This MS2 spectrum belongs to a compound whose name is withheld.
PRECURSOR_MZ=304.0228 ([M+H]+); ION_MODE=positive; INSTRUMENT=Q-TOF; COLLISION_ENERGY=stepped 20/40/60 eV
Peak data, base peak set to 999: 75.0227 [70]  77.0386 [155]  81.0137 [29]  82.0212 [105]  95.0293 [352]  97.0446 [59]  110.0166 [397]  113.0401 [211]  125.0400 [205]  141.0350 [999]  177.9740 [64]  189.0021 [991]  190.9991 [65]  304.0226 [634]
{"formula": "C10H10FN3O3S2", "smiles": "COc1ccc(S(=O)(=O)Nc2nnc(C)s2)c(F)c1"}
